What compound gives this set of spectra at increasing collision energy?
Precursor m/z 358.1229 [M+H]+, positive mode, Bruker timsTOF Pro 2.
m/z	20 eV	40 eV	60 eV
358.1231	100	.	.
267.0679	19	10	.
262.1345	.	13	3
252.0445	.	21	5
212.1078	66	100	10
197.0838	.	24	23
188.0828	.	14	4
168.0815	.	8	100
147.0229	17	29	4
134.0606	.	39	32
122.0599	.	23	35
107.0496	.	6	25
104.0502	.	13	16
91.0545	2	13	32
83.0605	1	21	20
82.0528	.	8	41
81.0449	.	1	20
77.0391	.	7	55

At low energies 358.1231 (C18H20N3O3S+) dominates the spectrum; 168.0815 (C12H10N+) does so at high energies.
What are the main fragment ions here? 267.0679 C11H13N3O3S+, 212.1078 C14H14NO+, 197.0838 C13H11NO+, 168.0815 C12H10N+, 134.0606 C8H8NO+, 122.0599 C7H8NO+, 107.0496 C7H7O+, 104.0502 C7H6N+
Proposed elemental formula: C18H19N3O3S
Can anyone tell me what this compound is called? N-benzyl-N-(4-methoxyphenyl)-1-methyl-1H-pyrazole-4-sulfonamide
SMILES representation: COc1ccc(N(Cc2ccccc2)S(=O)(=O)c2cnn(C)c2)cc1
